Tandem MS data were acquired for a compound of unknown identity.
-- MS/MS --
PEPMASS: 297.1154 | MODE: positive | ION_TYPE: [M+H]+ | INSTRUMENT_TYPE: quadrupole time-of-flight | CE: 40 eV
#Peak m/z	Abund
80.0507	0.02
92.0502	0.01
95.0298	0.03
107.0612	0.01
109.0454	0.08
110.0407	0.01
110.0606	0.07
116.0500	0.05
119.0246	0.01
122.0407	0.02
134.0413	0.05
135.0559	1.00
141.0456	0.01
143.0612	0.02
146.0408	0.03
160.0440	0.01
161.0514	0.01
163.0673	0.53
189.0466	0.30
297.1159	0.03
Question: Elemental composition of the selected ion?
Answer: C16H14FN4O+
Question: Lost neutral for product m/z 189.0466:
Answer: C6H8N2
Question: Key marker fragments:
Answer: 109.0454 = fluorobenzyl
Question: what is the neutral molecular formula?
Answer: C16H13FN4O
Question: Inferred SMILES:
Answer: Cc1cncc(NC(=O)c2ccn(-c3ccc(F)cc3)n2)c1
Question: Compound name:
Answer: 1-(4-fluorophenyl)-N-(5-methylpyridin-3-yl)-1H-pyrazole-3-carboxamide
